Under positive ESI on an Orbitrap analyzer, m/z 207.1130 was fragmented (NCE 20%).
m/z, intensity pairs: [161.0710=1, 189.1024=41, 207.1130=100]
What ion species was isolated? [M+H]+. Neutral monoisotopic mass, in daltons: 206.1055. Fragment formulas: 189.1024 C11H13N2O+. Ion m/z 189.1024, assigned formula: C11H13N2O+. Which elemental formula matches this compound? C11H14N2O2. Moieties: carboxylic acid, pyridine, piperidine. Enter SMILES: O=C(O)c1cccnc1N1CCCCC1. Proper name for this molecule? 2-Piperidinonicotinic acid.
